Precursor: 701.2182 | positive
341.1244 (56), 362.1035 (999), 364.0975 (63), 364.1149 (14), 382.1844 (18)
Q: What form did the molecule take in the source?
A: [2M+Na]+
Q: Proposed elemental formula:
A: C16H21NO5S
Q: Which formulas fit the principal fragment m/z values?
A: 362.1035 C16H21NNaO5S+
Q: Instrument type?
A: Bruker timsTOF Pro 2
Q: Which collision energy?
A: 20 eV
Q: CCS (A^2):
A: 245.6
